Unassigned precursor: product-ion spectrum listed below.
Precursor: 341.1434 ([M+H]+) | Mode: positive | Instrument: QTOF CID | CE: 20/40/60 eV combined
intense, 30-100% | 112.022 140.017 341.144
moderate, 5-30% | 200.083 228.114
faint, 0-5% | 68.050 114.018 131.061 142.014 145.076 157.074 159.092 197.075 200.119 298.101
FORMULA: C18H20N4OS
SMILES: CCc1ncc(C(=O)N2CCCN(c3ccccc3C#N)CC2)s1
NAME: 2-[4-(2-ethyl-1,3-thiazole-5-carbonyl)-1,4-diazepan-1-yl]benzonitrile
